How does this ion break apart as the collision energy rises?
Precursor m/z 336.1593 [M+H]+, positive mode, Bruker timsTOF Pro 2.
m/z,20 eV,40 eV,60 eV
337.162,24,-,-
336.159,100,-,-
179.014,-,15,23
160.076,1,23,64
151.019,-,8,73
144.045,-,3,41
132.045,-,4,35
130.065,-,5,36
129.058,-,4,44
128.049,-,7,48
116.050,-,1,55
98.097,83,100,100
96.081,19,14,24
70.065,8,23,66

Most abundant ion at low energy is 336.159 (C16H23ClN5O+); at high energy it is 98.097 (C6H12N+).
Composition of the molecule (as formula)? C16H22ClN5O. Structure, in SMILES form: COc1ccc(Cl)c(-n2cc(CNC3CCN(C)CC3)nn2)c1.
